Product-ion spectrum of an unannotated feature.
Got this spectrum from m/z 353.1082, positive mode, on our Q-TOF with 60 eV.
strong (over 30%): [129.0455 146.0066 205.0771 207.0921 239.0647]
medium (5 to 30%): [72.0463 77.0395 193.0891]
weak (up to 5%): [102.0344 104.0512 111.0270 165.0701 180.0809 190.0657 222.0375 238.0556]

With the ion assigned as [M+H-2H2O]+, the free molecule has mass 353.1082 + 35.0139 = 388.1221.
Taking C20H18F2N2O4 from the 149 candidates at 10 ppm (-3.6 ppm error, RDBE 12).
Subformula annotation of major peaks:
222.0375 C11H6F2NO2+, loss of C9H9N
205.0771 C11H10FN2O+, loss of C9H5FO
72.0463 C3H6NO+, loss of C17H9F2NO
The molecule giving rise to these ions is CNC(=O)CN(Cc1ccc(C(F)F)cc1)C(=O)c1cccc2c1OC(=O)C2 (C20H18F2N2O4).
